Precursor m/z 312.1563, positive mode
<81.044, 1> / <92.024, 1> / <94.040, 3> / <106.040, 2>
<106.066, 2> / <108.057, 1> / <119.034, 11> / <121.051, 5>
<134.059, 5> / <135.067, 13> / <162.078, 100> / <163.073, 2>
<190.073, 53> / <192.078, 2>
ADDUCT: [M+H]+
FORMULA: C15H17N7O
GROUPS: amide; pyridine; imidazole; pyrimidine
SMILES: CN(CC(=O)NCCc1ccccn1)c1ncnc2nc[nH]c12
INSTRUMENT: Bruker timsTOF Pro 2
COLLISION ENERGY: stepped 20/40/60 eV
CCS: 172.7
